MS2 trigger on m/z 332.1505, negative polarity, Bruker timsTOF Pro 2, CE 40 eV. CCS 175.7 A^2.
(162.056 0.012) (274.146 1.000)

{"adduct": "[M-H]-", "neutral_mass": "333.1576", "formula": "C18H23NO5", "fragments": "274.146 C16H20NO3-", "smiles": "O=C(O)COc1cccc(C(=O)N2CCC3(CCOCC3)C2C)c1"}
